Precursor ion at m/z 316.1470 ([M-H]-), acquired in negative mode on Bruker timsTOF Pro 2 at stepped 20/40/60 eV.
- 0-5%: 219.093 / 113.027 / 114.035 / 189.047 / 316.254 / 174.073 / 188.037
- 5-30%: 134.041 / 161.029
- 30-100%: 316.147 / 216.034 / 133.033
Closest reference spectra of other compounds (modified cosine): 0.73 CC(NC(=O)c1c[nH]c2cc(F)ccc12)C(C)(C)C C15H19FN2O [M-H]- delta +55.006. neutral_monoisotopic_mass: 317.1540. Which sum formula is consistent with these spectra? C17H20FN3O2. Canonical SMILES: CCCN1CCCN(C(=O)c2cc3c(F)cccc3[nH]2)CC1=O.
